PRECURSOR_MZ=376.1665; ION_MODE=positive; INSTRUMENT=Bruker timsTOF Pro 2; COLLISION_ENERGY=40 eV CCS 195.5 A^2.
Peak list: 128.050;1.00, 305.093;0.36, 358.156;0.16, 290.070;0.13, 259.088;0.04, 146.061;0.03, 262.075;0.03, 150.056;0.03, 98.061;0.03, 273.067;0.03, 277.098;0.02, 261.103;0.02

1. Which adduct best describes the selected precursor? [M+H]+
2. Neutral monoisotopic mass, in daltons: 375.1583
3. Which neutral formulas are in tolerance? C22H21N3O3 (+2.5 ppm), C13H31FN3O2PS2 (+3.4 ppm), C17H22ClN7O (+4.8 ppm), C15H28ClF2NO5 (-8.5 ppm); 83 CHNOPSFCl formulas within 10 ppm
4. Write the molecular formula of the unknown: C22H21N3O3
5. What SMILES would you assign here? COc1ccc(C(=O)N2CCCC2)cc1NC(=O)c1ccc2ccccc2n1
